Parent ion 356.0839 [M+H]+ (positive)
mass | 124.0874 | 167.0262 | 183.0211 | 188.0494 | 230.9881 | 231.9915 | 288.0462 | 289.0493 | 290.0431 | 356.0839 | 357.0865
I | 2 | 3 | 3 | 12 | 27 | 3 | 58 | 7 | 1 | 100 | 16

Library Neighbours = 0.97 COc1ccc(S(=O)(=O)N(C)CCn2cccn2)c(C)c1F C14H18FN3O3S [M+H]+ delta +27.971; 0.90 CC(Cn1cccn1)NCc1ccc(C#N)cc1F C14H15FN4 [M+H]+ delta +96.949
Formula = C15H18ClN3O3S
Fragments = 288.0462 C12H15ClNO3S+, 230.9881 C9H8ClO3S+, 167.0262 C9H8ClO+
Smiles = CC1Cc2cc(S(=O)(=O)N(C)CCn3cccn3)cc(Cl)c2O1
Instrument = Bruker timsTOF Pro 2
Collision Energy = 20 eV
